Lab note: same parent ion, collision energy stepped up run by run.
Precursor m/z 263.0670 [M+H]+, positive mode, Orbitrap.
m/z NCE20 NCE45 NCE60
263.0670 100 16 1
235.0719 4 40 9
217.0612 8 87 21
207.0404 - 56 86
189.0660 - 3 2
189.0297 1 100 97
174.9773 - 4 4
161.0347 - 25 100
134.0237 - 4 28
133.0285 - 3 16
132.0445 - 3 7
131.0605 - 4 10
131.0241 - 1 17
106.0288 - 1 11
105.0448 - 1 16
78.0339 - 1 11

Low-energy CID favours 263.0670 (C12H11N2O5+), whereas high-energy CID favours 161.0347 (C8H5N2O2+).
Question: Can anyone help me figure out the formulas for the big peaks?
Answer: 235.0719 C11H11N2O4+, 217.0612 C11H9N2O3+, 207.0404 C9H7N2O4+, 189.0297 C9H5N2O3+, 161.0347 C8H5N2O2+
Question: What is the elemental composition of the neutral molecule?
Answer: C12H10N2O5
Question: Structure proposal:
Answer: CCn1nc(C(=O)O)c(=O)c2cc3c(cc21)OCO3
Question: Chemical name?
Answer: cinoxacin
